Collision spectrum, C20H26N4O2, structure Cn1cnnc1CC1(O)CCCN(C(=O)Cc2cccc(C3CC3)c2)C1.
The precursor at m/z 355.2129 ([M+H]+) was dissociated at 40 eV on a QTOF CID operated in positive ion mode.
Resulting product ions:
Mz=84.0571 intensity=0.130 annotation=C3H6N3+ / Mz=96.0816 intensity=0.286 annotation=C6H10N+ / Mz=98.0719 intensity=0.101 annotation=C4H8N3+ / Mz=100.0758 intensity=0.045 annotation=C5H10NO+ / Mz=116.0631 intensity=0.047 annotation=C9H8+ / Mz=131.0866 intensity=0.292 annotation=C10H11+ / Mz=150.1035 intensity=0.118 annotation=C8H12N3+ / Mz=152.1192 intensity=0.024 annotation=C8H14N3+ / Mz=162.1039 intensity=0.061 annotation=C9H12N3+ / Mz=179.1303 intensity=1.000 annotation=C9H15N4+ / Mz=197.1404 intensity=0.611 annotation=C9H17N4O+
